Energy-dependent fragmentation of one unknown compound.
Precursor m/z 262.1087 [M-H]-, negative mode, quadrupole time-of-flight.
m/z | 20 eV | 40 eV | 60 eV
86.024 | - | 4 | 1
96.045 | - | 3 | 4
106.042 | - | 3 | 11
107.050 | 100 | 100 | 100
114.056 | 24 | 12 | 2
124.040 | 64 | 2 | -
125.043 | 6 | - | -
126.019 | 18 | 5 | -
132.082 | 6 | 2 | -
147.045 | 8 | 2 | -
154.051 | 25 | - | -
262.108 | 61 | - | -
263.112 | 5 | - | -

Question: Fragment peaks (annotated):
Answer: 154.051 C7H8NO3-, 126.019 C5H4NO3-, 124.040 C6H6NO2-, 114.056 C5H8NO2-, 107.050 C7H7O-, 106.042 C7H6O-
Question: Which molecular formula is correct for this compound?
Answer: C14H17NO4
Question: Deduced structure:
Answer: Cc1ccccc1OCC(=O)NC1(C(=O)O)CCC1
Question: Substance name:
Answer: 1-[2-(2-methylphenoxy)acetamido]cyclobutane-1-carboxylic acid
